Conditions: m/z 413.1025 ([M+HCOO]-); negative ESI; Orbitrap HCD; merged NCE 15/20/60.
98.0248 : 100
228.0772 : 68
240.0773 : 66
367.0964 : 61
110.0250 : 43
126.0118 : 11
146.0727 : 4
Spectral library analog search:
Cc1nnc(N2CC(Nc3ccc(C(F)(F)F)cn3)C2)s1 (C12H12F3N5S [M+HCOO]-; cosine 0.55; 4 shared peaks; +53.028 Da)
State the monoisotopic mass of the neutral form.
368.1040
Formula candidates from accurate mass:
C19H17ClN4O2 (+0.8 ppm), C14H17ClF4N4O (+4.3 ppm), C18H21ClO6 (+4.4 ppm); 73 CHNOPSFCl formulas within 5 ppm
Molecular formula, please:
C19H17ClN4O2
Peak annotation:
240.0773 C13H10N3O2-, 228.0772 C12H10N3O2-, 98.0248 C4H4NO2-
Present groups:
amide, lactam, benzene ring, imidazole, aryl chloride
Best-matching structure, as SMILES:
O=C(NCc1nc2ccccc2[nH]1)C1CC(=O)N(c2ccc(Cl)cc2)C1
